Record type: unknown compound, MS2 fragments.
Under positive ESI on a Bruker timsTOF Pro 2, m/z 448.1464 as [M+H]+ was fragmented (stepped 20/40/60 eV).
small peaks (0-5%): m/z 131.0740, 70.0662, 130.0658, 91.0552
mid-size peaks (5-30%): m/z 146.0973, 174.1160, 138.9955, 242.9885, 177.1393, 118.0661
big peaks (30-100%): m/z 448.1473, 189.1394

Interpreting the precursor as [M+H]+ gives M = 448.1464 - 1.0073, i.e. 447.1391 Da.
Formula: C22H26ClN3O3S, +1.8 ppm, RDBE 11 (one of 236 candidates at 10 ppm).
Can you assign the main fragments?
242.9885 C10H8ClO3S+, loss of C12H19N3
189.1394 C12H17N2+, loss of C10H10ClNO3S
177.1393 C11H17N2+, loss of C11H10ClNO3S
174.1160 C11H14N2+, loss of C11H13ClNO3S
146.0973 C10H12N+, loss of C12H15ClN2O3S
Structural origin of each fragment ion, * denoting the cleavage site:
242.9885 *C(=O)C1(S(=O)(=O)c2ccc(Cl)cc2)CC1
189.1394 *Cc1ccccc1N1CCN(C)CC1
177.1393 *c1ccccc1N1CCN(C)CC1
174.1160 *c1ccccc1N1CCN(C)CC1
ID: CN1CCN(c2ccccc2CNC(=O)C2(S(=O)(=O)c3ccc(Cl)cc3)CC2)CC1  FORMULA: C22H26ClN3O3S
